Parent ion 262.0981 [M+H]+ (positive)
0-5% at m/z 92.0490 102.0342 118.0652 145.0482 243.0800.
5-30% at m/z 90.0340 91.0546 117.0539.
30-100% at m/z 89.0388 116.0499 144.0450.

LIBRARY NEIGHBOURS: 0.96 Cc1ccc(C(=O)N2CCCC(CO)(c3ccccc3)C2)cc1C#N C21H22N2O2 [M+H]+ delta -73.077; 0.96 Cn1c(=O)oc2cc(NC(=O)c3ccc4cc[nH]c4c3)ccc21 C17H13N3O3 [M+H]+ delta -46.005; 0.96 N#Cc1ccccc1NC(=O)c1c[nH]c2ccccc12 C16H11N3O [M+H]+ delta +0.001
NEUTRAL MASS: 261.0902
FORMULA: C16H11N3O
SMILES: N#Cc1ccc(NC(=O)c2c[nH]c3ccccc23)cc1
INSTRUMENT: Bruker timsTOF Pro 2
COLLISION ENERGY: 60 eV
CCS: 165.8
